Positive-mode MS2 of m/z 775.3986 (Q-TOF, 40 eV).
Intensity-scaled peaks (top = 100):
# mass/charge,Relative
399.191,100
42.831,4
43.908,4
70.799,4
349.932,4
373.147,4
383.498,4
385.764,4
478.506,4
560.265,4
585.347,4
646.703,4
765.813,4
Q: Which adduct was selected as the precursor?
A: [2M+Na]+
Q: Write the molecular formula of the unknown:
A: C18H28N6OS
